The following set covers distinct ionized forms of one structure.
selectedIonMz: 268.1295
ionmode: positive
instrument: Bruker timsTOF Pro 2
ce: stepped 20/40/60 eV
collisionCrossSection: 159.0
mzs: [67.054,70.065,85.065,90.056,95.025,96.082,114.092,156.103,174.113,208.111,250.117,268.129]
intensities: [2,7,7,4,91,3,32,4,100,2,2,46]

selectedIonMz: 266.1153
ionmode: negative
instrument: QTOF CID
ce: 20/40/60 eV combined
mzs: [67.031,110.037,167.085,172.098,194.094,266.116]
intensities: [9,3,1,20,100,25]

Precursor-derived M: 267.1222 from 268.1295 as [M+H]+; 267.1226 from 266.1153 as [M-H]-.
Question: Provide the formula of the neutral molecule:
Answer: C12H17N3O4
Question: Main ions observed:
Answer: from the [M+H]+ precursor, 174.113 C8H16NO3+; 114.092 C6H12NO+; 95.025 C4H3N2O+; 85.065 C5H9O+; 70.065 C4H8N+
Question: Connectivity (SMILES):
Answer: O=C(O)CCN(CC1CCCO1)C(=O)c1cn[nH]c1
